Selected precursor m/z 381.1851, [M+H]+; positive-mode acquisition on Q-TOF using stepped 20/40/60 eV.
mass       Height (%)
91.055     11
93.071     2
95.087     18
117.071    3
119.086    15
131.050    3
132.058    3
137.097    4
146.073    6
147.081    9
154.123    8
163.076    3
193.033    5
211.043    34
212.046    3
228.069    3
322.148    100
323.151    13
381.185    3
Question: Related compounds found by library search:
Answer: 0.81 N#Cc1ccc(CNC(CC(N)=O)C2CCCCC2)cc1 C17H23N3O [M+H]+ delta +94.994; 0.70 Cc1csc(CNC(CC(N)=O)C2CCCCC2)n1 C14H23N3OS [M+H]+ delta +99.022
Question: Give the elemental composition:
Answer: C19H28N2O4S
Question: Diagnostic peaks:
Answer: 91.055 = benzyl/tropylium
Question: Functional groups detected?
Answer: amide; sulfonamide; benzene ring
Question: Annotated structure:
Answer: CC1(C)Cc2cccc(S(=O)(=O)NC(CC(N)=O)C3CCCCC3)c2O1
